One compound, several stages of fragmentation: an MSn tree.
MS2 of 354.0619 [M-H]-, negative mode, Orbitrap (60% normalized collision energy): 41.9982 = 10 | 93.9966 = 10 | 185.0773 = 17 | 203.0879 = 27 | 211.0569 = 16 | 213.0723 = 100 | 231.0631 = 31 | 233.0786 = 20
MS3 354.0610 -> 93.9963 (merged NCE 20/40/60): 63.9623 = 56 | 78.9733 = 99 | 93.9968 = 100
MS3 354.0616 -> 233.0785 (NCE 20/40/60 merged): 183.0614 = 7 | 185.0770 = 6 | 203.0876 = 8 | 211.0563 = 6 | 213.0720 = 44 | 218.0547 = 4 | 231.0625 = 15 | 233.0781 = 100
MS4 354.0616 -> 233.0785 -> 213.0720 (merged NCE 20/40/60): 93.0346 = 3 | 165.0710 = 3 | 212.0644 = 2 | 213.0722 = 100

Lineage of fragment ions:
C16H14F2NO4S- -(C15H10F2O2)-> CH4NO2S-
C16H14F2NO4S- -(C2H3NO3S)-> C14H11F2O- -(FH)-> C14H10FO-
Formula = C16H15F2NO4S
Smiles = c1c(-c2ccc(C(C)C(=O)NS(C)(=O)=O)cc2F)ccc(O)c1F
